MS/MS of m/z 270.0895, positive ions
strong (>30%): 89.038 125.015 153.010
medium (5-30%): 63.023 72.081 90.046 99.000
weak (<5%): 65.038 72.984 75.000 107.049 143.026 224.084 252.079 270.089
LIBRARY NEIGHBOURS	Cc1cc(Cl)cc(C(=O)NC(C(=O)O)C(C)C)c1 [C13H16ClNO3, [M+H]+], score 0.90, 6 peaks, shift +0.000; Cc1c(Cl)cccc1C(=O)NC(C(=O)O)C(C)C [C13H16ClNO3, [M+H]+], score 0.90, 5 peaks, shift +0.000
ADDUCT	[M+H]+
NEUTRAL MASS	269.0819
CANDIDATE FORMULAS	C13H16ClNO3 (+1.3 ppm), C12H16NO4P (+2.0 ppm), C8H17Cl2N5O (+4.5 ppm); 14 CHNOPSFCl formulas within 5 ppm
FORMULA	C13H16ClNO3
PRECURSOR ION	C13H17ClNO3+
SMILES	CCC(C(=O)O)N(C)C(=O)c1ccc(C)cc1Cl
INSTRUMENT	Orbitrap ID-X, MSn scans merged into one pseudo-MS2
COLLISION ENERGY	merged NCE 15/20/40/60
